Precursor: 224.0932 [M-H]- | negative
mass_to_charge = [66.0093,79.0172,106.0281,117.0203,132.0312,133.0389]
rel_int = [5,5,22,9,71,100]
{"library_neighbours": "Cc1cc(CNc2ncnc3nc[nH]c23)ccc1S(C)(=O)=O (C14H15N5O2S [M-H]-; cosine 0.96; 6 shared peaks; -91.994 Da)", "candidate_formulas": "C9H17F2NOS (+2.6 ppm), C8H16FNO5 (-3.4 ppm), C12H11N5 (-4.3 ppm); 4 CHNOPSFCl formulas within 5 ppm", "formula": "C12H11N5", "precursor_ion": "C12H10N5-", "rdbe": "10", "name": "6-Benzylaminopurine", "smiles": "c1ccc(CNc2ncnc3nc[nH]c23)cc1", "instrument": "Orbitrap ID-X", "collision_energy": "NCE 60"}
